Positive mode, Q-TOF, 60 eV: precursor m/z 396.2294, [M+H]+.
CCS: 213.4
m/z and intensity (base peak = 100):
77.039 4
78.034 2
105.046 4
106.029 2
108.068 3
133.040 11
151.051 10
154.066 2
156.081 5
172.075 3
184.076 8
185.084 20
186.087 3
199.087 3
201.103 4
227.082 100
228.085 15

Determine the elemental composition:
C23H29N3O3
Give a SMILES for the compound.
c1cccc(Oc2ccc(CNC(=O)NC3CCC4(CCOCC4)CC3)cn2)c1
Identify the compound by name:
1-{3-oxaspiro[5.5]undecan-9-yl}-3-[(6-phenoxypyridin-3-yl)methyl]urea
